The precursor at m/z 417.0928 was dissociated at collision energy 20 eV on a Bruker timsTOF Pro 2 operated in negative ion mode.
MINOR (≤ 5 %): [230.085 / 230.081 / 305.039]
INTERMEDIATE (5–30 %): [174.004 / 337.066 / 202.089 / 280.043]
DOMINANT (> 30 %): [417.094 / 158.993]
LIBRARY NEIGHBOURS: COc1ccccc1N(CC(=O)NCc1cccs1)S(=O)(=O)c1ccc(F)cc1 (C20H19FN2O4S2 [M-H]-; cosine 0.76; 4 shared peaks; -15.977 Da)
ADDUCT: [M-H]-
FORMULA: C20H19FN2O5S
SMILES: c1ccc(OC)c(N(CC(=O)NCc2ccco2)S(=O)(=O)c2ccc(F)cc2)c1
